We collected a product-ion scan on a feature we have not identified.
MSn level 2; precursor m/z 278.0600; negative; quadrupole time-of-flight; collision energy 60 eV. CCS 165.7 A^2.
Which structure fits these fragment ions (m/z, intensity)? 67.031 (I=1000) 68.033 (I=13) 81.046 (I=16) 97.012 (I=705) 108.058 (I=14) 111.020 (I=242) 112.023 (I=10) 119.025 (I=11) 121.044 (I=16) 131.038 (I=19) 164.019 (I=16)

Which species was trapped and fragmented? [M-H]-
The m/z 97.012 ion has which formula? C5H5S-
Empirical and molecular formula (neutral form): C12H13N3O3S
Proposed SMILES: Cc1csc(C(=O)NCCn2cnc(C(=O)O)c2)c1
